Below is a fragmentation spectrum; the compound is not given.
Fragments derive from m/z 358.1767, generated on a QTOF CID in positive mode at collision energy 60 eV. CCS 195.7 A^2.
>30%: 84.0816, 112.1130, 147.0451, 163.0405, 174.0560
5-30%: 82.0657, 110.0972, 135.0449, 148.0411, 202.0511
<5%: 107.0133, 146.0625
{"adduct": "[M+H]+", "neutral_mass": "357.1689", "precursor_ion": "C19H24N3O4+", "fragments": "202.0511 C11H8NO3+; 174.0560 C10H8NO2+; 148.0411 C8H6NO2+; 112.1130 C7H14N+; 84.0816 C5H10N+", "diagnostic_ions": "84.0816 = tetrahydropyridinium (piperidine type)", "formula": "C19H23N3O4", "rdbe": "10", "groups": "amide, tertiary amine, benzene ring, piperidine", "smiles": "CCN1CCCC(NC(=O)c2ncoc2-c2ccc3c(c2)OCCO3)C1"}
